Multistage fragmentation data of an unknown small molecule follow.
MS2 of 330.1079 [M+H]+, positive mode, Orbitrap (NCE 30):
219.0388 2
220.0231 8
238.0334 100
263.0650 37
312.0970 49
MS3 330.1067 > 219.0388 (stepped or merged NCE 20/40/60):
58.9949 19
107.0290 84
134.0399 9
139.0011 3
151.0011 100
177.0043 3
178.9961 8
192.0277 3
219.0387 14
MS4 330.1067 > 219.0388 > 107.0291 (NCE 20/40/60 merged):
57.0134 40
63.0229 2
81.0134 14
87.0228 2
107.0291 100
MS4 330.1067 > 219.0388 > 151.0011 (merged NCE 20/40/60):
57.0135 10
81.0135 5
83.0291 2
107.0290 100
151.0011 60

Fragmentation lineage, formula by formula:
C17H17FN3OS+ -(C6H9NO)-> C11H8FN2S+
Suggest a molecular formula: C17H16FN3OS. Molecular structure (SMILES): Cc1nc(C(=O)NCCn2cccc2)c(-c2ccc(F)cc2)s1. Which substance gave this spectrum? 5-(4-fluorophenyl)-2-methyl-N-[2-(1H-pyrrol-1-yl)ethyl]-1,3-thiazole-4-carboxamide.
